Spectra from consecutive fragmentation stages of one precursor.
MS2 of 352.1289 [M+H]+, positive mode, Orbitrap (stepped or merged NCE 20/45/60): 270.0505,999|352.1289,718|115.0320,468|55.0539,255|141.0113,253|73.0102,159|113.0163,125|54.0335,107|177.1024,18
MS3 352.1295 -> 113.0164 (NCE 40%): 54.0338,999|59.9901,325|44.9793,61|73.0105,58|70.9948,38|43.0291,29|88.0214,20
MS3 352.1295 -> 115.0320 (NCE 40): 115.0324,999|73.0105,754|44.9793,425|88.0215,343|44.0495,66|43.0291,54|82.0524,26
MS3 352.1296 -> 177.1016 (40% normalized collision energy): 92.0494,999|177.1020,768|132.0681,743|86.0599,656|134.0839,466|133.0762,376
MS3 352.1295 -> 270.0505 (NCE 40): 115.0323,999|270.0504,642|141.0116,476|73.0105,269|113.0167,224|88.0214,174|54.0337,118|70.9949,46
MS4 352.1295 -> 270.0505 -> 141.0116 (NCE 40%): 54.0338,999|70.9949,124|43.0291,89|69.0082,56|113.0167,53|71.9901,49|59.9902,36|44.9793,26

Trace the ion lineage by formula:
C17H20F2N3OS+ -(C13H15F2NO)-> C4H5N2S+
C17H20F2N3OS+ -(C13H13F2NO)-> C4H7N2S+
C17H20F2N3OS+ -(C6H10)-> C11H10F2N3OS+ -(C6H5F2N)-> C5H5N2OS+
formula	C17H19F2N3OS
smiles	Cc1nc(NC2CCCCC2)sc1C(=O)Nc1ccc(F)cc1F
name	2-(cyclohexylamino)-N-(2,4-difluorophenyl)-4-methyl-1,3-thiazole-5-carboxamide
